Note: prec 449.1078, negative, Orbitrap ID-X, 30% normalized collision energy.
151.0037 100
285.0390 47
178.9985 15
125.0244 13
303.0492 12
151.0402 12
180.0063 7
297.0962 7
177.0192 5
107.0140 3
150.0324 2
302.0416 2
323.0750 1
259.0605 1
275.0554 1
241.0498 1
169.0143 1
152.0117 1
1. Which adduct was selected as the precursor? [M-H]-
2. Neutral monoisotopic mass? 450.1162
3. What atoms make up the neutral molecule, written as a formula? C21H22O11
4. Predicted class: Flavonoid glycosides
5. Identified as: Astilbin
6. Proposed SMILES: CC1OC(OC2C(=O)c3c(O)cc(O)cc3OC2c2ccc(O)c(O)c2)C(O)C(O)C1O
7. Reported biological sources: Smilax glabra, Vitis vinifera, Hypericum perforatum, Engelhardia roxburghiana and 18 more
